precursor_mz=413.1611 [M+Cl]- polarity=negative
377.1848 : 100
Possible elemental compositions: C19H22N8O (+0.1 ppm), C13H29F3N4O3S (+1.2 ppm), C18H32ClFN2OS (+2.4 ppm); 29 CHNOPSFCl formulas within 5 ppm
Formula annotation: C19H22N8O
Annotate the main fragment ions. 377.1848 C19H21N8O-
Observed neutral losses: ClH (hydrogen chloride) to 377.1848
Annotated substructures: amide, benzene ring, piperidine
Annotated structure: Cc1ccc(-c2nnn(CC(=O)NC3CCCN(c4cccnn4)C3)n2)cc1
Which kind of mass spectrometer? Orbitrap ID-X
Energy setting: merged NCE 15/20/60
